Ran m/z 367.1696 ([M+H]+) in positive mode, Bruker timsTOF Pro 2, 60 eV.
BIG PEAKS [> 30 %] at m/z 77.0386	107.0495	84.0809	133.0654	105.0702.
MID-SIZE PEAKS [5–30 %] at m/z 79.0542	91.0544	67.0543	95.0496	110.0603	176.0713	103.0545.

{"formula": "C18H26N2O4S", "smiles": "CS(=O)(=O)CC1(CNC(=O)N2CCC(Oc3ccccc3)CC2)CC1"}
